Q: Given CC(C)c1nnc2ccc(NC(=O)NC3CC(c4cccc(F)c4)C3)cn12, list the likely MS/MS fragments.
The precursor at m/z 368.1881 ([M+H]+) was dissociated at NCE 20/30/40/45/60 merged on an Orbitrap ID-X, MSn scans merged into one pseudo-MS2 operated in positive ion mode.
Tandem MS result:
mass = 52.0182 height = 23
mass = 54.0338 height = 4
mass = 79.0290 height = 24
mass = 81.0446 height = 4
mass = 106.0399 height = 30
mass = 107.0239 height = 36
mass = 108.0555 height = 5
mass = 134.0348 height = 60
mass = 177.1136 height = 5
mass = 203.0928 height = 100
mass = 368.1877 height = 14
